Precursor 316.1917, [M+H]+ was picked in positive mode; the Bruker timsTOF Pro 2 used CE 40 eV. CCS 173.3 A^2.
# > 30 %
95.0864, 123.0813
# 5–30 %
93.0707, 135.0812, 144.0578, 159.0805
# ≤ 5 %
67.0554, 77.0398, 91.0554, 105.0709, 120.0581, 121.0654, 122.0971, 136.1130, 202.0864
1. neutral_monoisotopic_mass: 315.1834
2. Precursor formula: C19H26NO3+
3. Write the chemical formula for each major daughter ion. 135.0812 C9H11O+, 123.0813 C8H11O+, 95.0864 C7H11+
4. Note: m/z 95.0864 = C7H11+
5. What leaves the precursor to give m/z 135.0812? C10H15NO2
6. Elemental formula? C19H25NO3
7. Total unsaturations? 8
8. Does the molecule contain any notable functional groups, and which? amide, alcohol, methoxy, benzene ring, pyrrolidine
9. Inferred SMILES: COc1cccc(C2CC(O)CN2C(=O)C(C)=C2CCCC2)c1
